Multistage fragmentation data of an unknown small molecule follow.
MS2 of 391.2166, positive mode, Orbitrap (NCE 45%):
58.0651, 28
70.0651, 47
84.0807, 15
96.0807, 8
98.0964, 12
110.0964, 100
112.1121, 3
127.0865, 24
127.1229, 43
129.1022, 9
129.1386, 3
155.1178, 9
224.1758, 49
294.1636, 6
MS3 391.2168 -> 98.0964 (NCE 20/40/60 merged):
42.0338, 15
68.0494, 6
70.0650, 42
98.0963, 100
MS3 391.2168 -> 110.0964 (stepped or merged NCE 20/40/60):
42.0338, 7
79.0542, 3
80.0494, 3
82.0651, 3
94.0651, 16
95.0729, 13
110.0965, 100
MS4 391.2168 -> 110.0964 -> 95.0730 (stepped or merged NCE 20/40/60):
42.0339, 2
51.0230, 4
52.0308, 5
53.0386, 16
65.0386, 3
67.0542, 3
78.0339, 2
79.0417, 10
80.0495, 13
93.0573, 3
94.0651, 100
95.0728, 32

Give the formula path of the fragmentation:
C20H31N4O2S+ -(C14H19N3O2S)-> C6H12N+
C20H31N4O2S+ -(C13H19N3O2S)-> C7H12N+ -(CH3)-> C6H9N+
What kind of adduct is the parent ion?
[M+H]+
What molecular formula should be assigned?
C20H30N4O2S
Tentative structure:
O=C(NCC1CCCN(CC(=O)N2CCc3sccc3C2)C1)C1CCCN1
Compound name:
N-{[1-(2-oxo-2-{4H,5H,6H,7H-thieno[3,2-c]pyridin-5-yl}ethyl)piperidin-3-yl]methyl}pyrrolidine-2-carboxamide
